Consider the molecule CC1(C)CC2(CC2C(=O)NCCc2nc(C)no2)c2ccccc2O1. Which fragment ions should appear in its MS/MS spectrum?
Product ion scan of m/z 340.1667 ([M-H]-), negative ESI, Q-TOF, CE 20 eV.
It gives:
+++ [over 30%]: [187.113 [C13H15O-] 230.119 [C14H16NO2-]]
++ [5 to 30%]: [97.041 [C4H5N2O-] 340.167 [C19H22N3O3-]]
CCS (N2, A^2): 188.1
